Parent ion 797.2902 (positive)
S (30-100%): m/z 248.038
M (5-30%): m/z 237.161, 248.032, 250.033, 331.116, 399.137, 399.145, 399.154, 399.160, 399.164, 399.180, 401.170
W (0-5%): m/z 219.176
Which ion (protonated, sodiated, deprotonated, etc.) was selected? [2M+H]+
Neutral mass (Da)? 398.1413
What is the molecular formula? C20H22N4O3S
What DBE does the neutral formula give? 12
Predicted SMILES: Cc1ccc(S(=O)(=O)n2ccc(C(=O)N3CCC(n4ccnc4)CC3)c2)cc1
Instrument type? Bruker timsTOF Pro 2
Which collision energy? 60 eV
Collision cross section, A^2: 272.8
